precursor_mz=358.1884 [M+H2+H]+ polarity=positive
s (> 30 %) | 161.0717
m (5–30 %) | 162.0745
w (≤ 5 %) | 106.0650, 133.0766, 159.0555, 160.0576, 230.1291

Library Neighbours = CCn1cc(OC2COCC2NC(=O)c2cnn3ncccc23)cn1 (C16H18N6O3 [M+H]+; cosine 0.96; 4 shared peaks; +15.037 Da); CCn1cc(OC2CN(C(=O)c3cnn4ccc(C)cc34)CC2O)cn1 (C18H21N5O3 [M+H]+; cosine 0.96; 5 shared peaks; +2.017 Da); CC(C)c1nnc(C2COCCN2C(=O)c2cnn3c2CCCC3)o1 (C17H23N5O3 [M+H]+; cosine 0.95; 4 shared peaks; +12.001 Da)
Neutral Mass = 355.1644
Candidate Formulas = C18H21N5O3 (+2.9 ppm), C18H21F4N3 (-4.8 ppm), C15H25N5O3S (-6.6 ppm), C13H30ClN5S2 (+6.6 ppm), C17H26ClF4N (-9.9 ppm); 47 CHNOPSFCl formulas within 10 ppm
Formula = C18H21N5O3
Fragments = 161.0717 C9H9N2O+
Smiles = CCn1cc(OC2COCC2NC(=O)c2cnn3ccc(C)cc23)cn1
Instrument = Bruker timsTOF Pro 2
Collision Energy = 40 eV
Ccs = 184.6
